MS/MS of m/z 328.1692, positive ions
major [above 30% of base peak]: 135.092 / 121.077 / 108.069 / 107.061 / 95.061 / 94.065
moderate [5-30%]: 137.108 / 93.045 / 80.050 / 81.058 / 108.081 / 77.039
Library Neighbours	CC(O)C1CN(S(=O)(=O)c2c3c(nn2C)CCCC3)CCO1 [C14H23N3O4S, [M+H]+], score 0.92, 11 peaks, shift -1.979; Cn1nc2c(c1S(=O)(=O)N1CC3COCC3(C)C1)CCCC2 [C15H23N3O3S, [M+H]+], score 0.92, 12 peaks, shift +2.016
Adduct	[M+H]+
Formula	C15H25N3O3S
Precursor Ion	C15H26N3O3S+
Fragments	135.092 C8H11N2+; 121.077 C7H9N2+; 108.069 C6H8N2+; 107.061 C6H7N2+; 95.061 C5H7N2+
Rdbe	5
Name	{3,4-dimethyl-1-[(2-methyl-4,5,6,7-tetrahydro-2H-indazol-3-yl)sulfonyl]pyrrolidin-3-yl}methanol
Smiles	C1CCc2c(nn(C)c2S(=O)(=O)N2CC(C)C(C)(CO)C2)C1
Instrument	Bruker timsTOF Pro 2
Collision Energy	60 eV
Ccs	175.3
